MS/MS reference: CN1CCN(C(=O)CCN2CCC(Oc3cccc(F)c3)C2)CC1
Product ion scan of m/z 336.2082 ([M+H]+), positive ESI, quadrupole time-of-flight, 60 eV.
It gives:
[82.0653,98][C5H8N+]  [83.0730,100][C5H9N+]  [95.0288,5][C6H4F+]  [97.0455,10][C6H6F+]  [109.0451,52][C7H6F+]  [125.0398,19][C7H6FO+]  [137.0398,22][C8H6FO+]  [194.0981,71][C11H13FNO+]
CCS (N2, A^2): 182.5
